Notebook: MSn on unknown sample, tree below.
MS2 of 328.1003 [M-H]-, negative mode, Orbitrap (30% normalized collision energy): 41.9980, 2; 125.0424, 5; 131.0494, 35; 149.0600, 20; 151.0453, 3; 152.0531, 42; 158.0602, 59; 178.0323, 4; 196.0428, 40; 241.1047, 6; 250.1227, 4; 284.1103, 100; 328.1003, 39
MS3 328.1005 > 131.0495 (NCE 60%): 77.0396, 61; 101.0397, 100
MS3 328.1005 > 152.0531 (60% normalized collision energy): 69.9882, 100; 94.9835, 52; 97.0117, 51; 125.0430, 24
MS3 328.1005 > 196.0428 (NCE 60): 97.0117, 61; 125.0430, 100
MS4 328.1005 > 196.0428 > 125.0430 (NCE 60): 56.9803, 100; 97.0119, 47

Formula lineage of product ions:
C18H18NO3S- -(C9H11NO2S)-> C9H7O-
C18H18NO3S- -(C10H8O3)-> C8H10NS-
C18H18NO3S- -(C9H8O)-> C9H10NO2S- -(C2HNO2)-> C7H9S-
Formula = C18H19NO3S
Smiles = c12sc(NC(=O)CCc3ccccc3)c(C(=O)O)c1CCCC2
